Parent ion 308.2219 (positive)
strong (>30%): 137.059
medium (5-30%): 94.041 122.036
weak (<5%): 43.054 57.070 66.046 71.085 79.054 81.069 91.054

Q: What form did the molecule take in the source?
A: [M+H]+
Q: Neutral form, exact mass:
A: 307.2147
Q: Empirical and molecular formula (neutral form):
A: C18H29NO3
Q: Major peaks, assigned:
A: 137.059 C8H9O2+; 122.036 C7H6O2+; 94.041 C6H6O+
Q: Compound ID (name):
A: n-vanillyldecanamide
Q: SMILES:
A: CCCCCCCCCC(=O)NCc1ccc(O)c(OC)c1
Q: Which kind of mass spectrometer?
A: Orbitrap ID-X
Q: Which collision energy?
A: NCE 60%
